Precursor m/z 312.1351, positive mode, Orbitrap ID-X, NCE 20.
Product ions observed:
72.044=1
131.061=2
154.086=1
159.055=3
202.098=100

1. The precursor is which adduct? [M+H]+
2. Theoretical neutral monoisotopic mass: 311.1270
3. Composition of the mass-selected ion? C17H18N3O3+
4. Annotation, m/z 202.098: C11H12N3O+
5. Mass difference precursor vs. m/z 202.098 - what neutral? C6H6O2
6. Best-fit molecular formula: C17H17N3O3
7. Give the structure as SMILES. C1(c2ccco2)COCCN1C(=O)Cc1[nH]nc2ccccc12
